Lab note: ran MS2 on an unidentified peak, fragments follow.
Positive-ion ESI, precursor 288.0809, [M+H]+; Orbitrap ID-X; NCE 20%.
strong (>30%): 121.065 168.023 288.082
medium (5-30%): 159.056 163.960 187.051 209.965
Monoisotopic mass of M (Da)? 287.0728. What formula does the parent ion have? C14H14N3O2S+. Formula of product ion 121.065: C8H9O+. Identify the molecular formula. C14H13N3O2S. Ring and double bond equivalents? 10. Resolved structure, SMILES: c1(C)nsc2ncn(Cc3ccc(CO)cc3)c(=O)c12.
